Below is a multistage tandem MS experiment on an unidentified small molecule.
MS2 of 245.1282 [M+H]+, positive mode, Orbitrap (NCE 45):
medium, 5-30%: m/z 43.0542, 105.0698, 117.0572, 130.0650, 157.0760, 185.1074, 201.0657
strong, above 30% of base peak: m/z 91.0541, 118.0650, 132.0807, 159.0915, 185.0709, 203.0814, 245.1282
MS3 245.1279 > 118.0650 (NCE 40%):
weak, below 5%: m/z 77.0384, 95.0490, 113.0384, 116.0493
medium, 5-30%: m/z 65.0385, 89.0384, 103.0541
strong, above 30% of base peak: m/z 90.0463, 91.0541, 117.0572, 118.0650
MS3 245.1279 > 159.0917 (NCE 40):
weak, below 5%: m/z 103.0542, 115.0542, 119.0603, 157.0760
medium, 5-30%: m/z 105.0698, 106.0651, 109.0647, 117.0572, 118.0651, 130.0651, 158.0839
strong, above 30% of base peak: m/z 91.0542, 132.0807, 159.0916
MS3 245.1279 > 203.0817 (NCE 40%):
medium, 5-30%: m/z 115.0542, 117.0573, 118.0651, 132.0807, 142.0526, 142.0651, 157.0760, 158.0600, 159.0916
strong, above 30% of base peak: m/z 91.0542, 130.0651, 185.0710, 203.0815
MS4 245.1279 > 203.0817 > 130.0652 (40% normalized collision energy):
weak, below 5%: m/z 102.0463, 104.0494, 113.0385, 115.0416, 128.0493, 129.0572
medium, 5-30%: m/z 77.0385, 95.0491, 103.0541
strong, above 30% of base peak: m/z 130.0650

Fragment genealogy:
C14H17N2O2+ -(C4H6O2)-> C10H11N2+
C14H17N2O2+ -(C3H6)-> C11H11N2O2+
1. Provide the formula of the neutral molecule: C14H16N2O2
2. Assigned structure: Cc1ccccc1-n1ncc(C(=O)O)c1C(C)C
3. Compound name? 1-(2-methylphenyl)-5-(propan-2-yl)-1H-pyrazole-4-carboxylic acid
